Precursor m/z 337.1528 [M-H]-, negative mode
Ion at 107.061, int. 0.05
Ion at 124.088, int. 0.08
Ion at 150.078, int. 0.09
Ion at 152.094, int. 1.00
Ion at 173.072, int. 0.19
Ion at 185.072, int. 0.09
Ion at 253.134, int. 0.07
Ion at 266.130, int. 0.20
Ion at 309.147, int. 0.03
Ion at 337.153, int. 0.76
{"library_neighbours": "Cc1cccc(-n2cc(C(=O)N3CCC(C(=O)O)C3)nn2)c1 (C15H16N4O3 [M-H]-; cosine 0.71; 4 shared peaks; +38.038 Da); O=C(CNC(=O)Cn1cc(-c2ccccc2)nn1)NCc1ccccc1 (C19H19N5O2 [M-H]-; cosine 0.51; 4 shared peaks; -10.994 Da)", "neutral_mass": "338.1604", "formula": "C16H18N8O", "fragments": "152.094 C6H10N5-, 150.078 C6H8N5-, 124.088 C6H10N3-", "smiles": "Cc1cccc(-n2cc(C(=O)N3CCCC(c4nnn[nH]4)C3)nn2)c1", "instrument": "Bruker timsTOF Pro 2", "collision_energy": "stepped 20/40/60 eV", "ccs": "179.5"}
